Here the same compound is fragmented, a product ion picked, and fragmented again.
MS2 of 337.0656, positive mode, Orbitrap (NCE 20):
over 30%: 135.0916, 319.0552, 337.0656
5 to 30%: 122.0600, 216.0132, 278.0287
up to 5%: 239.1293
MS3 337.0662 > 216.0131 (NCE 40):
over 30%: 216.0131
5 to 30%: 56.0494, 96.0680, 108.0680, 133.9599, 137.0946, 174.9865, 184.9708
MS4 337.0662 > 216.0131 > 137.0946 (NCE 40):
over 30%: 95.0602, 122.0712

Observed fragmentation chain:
C14H18BrN4O+ -(C7H7NO)-> C7H11BrN3+ -(Br)-> C7H11N3+
1. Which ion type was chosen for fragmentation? [M+H]+
2. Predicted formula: C14H17BrN4O
3. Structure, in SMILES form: Cc1nc(C)c(Br)c(N(C)CC(O)c2cccnc2)n1
